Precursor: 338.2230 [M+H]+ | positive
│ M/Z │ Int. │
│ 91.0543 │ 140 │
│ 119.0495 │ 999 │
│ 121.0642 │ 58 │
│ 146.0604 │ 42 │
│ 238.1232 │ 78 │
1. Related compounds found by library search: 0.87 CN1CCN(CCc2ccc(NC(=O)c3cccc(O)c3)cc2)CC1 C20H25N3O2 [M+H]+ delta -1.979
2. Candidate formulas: C21H27N3O (+0.9 ppm), C18H28FN3O2 (-2.5 ppm), C19H32NO2P (-4.0 ppm), C20H32ClNO (-4.5 ppm); 18 CHNOPSFCl formulas within 10 ppm
3. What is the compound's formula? C21H27N3O
4. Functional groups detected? amide; tertiary amine; benzene ring; piperazine
5. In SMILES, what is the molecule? Cc1cccc(C(=O)Nc2ccc(CCN3CCN(C)CC3)cc2)c1
6. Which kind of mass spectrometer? Bruker timsTOF Pro 2
7. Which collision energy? 40 eV
8. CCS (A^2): 186.0
